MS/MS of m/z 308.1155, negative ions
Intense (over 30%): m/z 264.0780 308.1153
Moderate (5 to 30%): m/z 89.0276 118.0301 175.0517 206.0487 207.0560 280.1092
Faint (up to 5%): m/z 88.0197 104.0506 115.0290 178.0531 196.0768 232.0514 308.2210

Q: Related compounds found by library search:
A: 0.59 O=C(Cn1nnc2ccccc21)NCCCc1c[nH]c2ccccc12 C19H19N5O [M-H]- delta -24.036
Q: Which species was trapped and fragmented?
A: [M-H]-
Q: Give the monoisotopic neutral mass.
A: 309.1226
Q: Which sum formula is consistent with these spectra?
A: C16H15N5O2
Q: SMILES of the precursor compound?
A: CNC(=O)c1cccc(NC(=O)c2ccc3c(c2)nnn3C)c1
Q: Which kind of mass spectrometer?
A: Bruker timsTOF Pro 2
Q: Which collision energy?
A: stepped 20/40/60 eV
Q: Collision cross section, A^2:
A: 180.7
